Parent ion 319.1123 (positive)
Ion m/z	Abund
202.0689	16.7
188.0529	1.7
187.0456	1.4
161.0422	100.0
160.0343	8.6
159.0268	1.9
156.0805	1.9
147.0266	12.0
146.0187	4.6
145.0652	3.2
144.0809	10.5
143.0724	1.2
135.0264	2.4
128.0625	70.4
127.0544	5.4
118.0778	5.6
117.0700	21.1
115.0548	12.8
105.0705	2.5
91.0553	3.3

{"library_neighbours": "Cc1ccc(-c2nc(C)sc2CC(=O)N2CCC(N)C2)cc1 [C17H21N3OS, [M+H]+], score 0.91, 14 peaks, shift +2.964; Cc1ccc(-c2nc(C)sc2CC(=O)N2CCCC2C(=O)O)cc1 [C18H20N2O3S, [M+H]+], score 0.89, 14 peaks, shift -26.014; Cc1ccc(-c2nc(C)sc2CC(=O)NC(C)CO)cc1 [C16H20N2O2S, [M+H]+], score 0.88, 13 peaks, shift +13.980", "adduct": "[M+H]+", "formula": "C16H18N2O3S", "name": "methyl 2-{2-[2-methyl-4-(4-methylphenyl)-1,3-thiazol-5-yl]acetamido}acetate", "smiles": "COC(=O)CNC(=O)Cc1sc(C)nc1-c1ccc(C)cc1", "instrument": "Bruker timsTOF Pro 2", "collision_energy": "60 eV", "ccs": "179.7"}
